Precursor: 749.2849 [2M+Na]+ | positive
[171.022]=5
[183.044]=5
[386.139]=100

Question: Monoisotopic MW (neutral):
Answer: 363.1495
Question: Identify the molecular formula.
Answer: C20H18FN5O
Question: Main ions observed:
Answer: 386.139 C20H18FN5NaO+
Question: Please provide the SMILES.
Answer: c12ccccc1c(=O)[nH]c(CN1CCN(c3cccc(F)c3C#N)CC1)n2
Question: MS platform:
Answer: Bruker timsTOF Pro 2
Question: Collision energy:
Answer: 60 eV
Question: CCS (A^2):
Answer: 266.1
